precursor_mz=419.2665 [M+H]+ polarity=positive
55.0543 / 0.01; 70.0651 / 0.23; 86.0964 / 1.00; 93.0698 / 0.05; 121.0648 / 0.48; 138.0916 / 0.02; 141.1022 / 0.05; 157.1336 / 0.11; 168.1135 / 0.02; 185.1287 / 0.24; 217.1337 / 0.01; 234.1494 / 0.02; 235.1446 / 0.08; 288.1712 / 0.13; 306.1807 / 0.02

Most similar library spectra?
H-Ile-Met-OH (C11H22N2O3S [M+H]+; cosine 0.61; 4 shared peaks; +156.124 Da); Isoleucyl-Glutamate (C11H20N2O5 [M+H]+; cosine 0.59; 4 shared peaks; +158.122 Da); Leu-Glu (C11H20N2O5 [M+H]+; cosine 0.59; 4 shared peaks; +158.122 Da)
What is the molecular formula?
C22H34N4O4
Key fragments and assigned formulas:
185.1287 C9H17N2O2+, 121.0648 C8H9O+, 86.0964 C5H12N+
Assigned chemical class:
Carboxylic acids and derivatives / Amino acids, peptides, and analogues
Structure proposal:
CC=CC=CC=CC(=O)N(C)C(C(=O)NC(C)C(=O)N1CCCC1C(N)=O)C(C)C
MS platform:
Orbitrap ID-X
Which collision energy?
NCE 30%
